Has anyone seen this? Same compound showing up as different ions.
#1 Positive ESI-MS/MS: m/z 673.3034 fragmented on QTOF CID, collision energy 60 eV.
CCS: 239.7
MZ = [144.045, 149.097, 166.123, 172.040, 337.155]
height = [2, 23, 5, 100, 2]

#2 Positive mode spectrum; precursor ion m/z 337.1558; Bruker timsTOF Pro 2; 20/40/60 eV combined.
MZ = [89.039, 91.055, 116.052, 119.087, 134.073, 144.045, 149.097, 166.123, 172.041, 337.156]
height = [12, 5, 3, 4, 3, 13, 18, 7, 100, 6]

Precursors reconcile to 336.1481 from 673.3034 as [2M+H]+; 336.1485 from 337.1558 as [M+H]+.
From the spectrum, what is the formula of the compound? C20H20N2O3. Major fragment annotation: from the [2M+H]+ precursor, 172.040 C10H6NO2+; 166.123 C10H16NO+; 149.097 C10H13O+. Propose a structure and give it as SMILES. O=C(NCCc1ccc(C)c(OC)c1)c1c[nH]c(=O)c2ccccc12. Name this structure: N-[2-(3-methoxy-4-methylphenyl)ethyl]-1-oxo-1,2-dihydroisoquinoline-4-carboxamide.
